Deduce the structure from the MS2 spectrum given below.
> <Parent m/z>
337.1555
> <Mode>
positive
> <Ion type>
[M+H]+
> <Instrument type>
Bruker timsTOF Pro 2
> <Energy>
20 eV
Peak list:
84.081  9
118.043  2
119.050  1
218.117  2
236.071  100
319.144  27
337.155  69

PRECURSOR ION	C20H21N2O3+
NEUTRAL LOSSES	H2O (water) to 319.144
FORMULA	C20H20N2O3
RDBE	12
GROUPS	amide, alcohol, nitrile, benzene ring, piperidine
SMILES	N#Cc1cccc(OCc2cccc(C(=O)N3CCCC(O)C3)c2)c1
